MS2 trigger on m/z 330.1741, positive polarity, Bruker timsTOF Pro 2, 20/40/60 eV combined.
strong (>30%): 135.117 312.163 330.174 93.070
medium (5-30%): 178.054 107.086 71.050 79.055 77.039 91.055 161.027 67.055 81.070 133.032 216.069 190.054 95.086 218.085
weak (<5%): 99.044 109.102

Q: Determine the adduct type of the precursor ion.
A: [M+H]+
Q: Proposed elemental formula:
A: C16H27NO4S
Q: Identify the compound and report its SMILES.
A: CS(=O)(=O)C1(C(=O)NCC2CCC3(CCCCC3)O2)CCC1
